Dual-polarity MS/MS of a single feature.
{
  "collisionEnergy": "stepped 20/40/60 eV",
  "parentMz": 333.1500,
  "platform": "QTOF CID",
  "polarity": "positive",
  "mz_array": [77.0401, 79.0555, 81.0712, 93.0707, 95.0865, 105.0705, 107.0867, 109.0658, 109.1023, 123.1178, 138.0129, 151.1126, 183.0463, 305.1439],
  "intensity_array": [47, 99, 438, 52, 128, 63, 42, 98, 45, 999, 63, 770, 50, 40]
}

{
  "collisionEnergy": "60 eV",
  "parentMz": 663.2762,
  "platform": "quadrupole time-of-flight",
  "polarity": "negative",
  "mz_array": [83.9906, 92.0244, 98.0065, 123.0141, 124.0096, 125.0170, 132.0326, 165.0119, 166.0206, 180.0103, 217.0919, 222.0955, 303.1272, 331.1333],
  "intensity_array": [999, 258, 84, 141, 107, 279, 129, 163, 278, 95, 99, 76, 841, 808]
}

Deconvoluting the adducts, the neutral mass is 332.1427 from 333.1500 as [M+H]+, 332.1417 from 663.2762 as [2M-H]-.
- Which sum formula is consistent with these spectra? C15H20N6OS
- Assign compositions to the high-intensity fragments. from the [M+H]+ precursor, 151.1126 C10H15O+, 123.1178 C9H15+, 95.0865 C7H11+, 81.0712 C6H9+, 79.0555 C6H7+
- Give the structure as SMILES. n1[nH]nnc1-c1csc(CNC(=O)C2C(C=C(C)C)C2(C)C)n1
